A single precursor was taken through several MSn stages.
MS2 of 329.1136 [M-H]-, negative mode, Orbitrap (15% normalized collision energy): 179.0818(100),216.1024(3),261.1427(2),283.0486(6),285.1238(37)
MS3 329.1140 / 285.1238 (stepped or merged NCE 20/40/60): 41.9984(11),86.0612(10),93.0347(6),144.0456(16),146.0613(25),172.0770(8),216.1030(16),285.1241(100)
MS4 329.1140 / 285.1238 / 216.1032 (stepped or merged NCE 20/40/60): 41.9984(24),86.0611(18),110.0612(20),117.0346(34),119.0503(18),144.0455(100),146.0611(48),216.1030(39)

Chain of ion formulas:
C17H17N2O5-, minus CO2 gives C16H17N2O3-
1. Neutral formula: C17H18N2O5
2. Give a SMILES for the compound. CCCc1nc(C(=O)N2CCOc3ccccc3C2C(=O)O)co1
